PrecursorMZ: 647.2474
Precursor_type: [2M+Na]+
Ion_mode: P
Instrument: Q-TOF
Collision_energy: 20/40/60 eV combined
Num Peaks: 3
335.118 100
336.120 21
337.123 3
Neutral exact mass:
312.1285
Anyone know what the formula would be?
C15H18F2N2O3
